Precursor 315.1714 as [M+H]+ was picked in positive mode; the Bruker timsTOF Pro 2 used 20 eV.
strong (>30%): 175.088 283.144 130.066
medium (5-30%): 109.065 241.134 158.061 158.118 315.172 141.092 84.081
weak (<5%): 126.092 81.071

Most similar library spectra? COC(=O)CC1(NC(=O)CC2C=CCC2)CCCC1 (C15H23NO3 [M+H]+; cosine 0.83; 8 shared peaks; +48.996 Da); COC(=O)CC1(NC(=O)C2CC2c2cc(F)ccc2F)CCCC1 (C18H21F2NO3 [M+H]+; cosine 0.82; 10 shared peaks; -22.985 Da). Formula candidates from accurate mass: C16H27O4P (-1.8 ppm), C18H22N2O3 (+3.4 ppm), C10H26N4O5S (+5.5 ppm); 36 CHNOPSFCl formulas within 10 ppm. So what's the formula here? C18H22N2O3. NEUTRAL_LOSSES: CH4O (methanol) to 283.144. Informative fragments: 130.066 = indolylmethyl (quinolinium). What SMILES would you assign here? COC(=O)CC1(NC(=O)Cc2c[nH]c3ccccc23)CCCC1.
